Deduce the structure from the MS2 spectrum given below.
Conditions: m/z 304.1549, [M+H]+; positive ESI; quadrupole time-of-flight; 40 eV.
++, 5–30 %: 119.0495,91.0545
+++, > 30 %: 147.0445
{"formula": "C17H21NO4", "smiles": "CCOC(=O)C1(NC(=O)c2ccc3c(c2)CCO3)CCCC1"}
